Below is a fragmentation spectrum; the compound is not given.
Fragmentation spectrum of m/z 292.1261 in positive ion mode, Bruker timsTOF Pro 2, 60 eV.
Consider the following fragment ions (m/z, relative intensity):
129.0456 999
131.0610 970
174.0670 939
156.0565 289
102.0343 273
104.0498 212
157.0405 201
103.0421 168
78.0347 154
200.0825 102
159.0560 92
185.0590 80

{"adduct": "[M+H]+", "formula": "C15H15F2N3O", "smiles": "c12cnccc1nccc2C(=O)NC1CCC(F)(F)CC1", "name": "N-(4,4-difluorocyclohexyl)-1,6-naphthyridine-4-carboxamide"}
